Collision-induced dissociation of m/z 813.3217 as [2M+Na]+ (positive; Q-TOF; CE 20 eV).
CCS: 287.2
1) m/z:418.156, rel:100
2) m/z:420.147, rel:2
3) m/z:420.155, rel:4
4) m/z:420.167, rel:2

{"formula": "C22H25N3O2S", "precursor_ion": "C44H50N6NaO4S2+"}
